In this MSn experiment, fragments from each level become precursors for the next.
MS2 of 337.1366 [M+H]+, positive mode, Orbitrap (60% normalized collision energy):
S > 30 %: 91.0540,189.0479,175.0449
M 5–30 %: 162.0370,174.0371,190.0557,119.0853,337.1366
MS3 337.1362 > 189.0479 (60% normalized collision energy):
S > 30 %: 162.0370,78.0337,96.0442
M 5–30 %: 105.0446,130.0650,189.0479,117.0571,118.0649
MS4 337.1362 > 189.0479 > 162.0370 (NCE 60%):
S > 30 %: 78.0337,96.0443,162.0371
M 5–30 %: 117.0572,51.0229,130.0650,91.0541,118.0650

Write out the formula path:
C20H21N2OS+ -(C10H12O)-> C10H9N2S+ -(CHN)-> C9H8NS+
1. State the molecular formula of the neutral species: C20H20N2OS
2. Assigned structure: CCC(C(=O)NCc1ccnc(-c2cccs2)c1)c1ccccc1
